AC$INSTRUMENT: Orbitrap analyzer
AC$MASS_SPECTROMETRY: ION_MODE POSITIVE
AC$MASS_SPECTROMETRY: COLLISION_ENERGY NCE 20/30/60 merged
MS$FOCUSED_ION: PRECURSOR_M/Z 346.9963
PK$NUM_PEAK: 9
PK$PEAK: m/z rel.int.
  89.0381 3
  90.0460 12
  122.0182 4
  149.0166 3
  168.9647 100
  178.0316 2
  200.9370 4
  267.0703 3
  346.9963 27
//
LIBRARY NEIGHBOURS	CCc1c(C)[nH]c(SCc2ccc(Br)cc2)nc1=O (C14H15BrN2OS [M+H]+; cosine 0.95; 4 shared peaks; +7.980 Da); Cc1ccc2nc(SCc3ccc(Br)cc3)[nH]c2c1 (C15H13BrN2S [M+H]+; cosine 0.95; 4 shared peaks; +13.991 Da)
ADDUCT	[M+H]+
FORMULA	C14H11BrN4S
GROUPS	thioether, benzene ring, pyrazole, aryl bromide
SMILES	Brc1ccc(CSc2ccc(-n3cccn3)nn2)cc1
